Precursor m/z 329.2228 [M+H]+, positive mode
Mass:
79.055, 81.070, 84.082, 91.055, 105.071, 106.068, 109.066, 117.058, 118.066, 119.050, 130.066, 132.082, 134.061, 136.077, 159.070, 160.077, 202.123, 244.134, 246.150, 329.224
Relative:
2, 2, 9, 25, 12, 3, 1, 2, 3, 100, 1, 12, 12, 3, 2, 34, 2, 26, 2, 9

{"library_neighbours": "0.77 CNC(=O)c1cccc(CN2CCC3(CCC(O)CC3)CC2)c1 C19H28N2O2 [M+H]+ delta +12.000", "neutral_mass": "328.2151", "formula": "C20H28N2O2", "fragments": "244.134 C15H18NO2+, 160.077 C10H10NO+, 134.061 C8H8NO+, 119.050 C8H7O+, 91.055 C7H7+", "groups": "amide; tertiary amine; benzene ring; piperidine", "smiles": "O=C(NC1COCC1C1CC1)c1cccc(CN2CCCCC2)c1", "instrument": "Bruker timsTOF Pro 2", "collision_energy": "40 eV", "ccs": "193.2"}
